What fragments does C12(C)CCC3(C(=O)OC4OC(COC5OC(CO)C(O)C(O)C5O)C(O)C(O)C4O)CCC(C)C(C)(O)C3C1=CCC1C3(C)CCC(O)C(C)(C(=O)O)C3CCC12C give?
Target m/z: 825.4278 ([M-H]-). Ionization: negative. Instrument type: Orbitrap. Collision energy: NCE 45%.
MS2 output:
strong (>30%): 483.3102 501.3205
medium (5-30%): 59.0134 71.0134 89.0240 101.0240 439.3201 457.3308
weak (<5%): 113.0239 161.0447 221.0653 441.3000
